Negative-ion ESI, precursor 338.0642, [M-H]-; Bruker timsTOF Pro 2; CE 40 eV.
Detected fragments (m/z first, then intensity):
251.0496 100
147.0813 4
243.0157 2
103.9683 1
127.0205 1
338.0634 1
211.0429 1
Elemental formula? C14H17N3O3S2. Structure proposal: CCc1nnc(NS(=O)(=O)c2cccc3c2OC(C)(C)C3)s1.
